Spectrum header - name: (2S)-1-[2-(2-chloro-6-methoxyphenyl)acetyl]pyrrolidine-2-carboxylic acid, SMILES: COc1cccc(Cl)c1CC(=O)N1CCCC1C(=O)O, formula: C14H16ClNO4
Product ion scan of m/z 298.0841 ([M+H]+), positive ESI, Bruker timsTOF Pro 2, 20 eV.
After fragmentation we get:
+++ [>30%] | 116.0710, 155.0264
++ [5-30%] | 70.0660, 298.0843
+ [<5%] | 125.0158, 252.0790
Ion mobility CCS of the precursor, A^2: 161.6
